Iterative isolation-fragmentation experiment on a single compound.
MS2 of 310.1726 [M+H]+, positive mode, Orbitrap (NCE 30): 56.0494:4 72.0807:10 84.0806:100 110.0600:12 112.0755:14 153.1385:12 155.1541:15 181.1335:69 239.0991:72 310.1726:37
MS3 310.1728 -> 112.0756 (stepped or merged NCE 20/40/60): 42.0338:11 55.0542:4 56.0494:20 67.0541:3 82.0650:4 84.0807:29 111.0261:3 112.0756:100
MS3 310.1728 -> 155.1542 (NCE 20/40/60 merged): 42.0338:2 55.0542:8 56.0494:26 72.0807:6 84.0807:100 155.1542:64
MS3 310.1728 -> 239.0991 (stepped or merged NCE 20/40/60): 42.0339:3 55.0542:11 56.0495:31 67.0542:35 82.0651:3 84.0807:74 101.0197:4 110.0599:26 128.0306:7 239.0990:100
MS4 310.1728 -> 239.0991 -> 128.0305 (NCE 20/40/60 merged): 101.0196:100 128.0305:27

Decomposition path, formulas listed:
C16H22F2N3O+ -(C10H12F2N2)-> C6H10NO+
C16H22F2N3O+ -(C7H3F2NO)-> C9H19N2+
C16H22F2N3O+ -(C4H9N)-> C12H13F2N2O+ -(C6H9NO)-> C6H4F2N+
Formula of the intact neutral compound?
C16H21F2N3O
Proposed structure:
O=C(Nc1cc(F)ccc1F)N1CCCC(N2CCCC2)C1
